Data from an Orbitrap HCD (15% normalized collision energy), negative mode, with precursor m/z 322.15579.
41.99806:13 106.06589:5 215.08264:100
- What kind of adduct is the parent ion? [M-H]-
- Composition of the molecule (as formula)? C19H21N3O2
- Identify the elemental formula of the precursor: C19H20N3O2-
- Assign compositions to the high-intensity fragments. 215.08264 C12H11N2O2-, 106.06589 C7H8N-, 41.99806 CNO-
- Can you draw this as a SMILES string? Cc1ccccc1NC(=O)NCC(O)c1ccc2c(ccn2C)c1
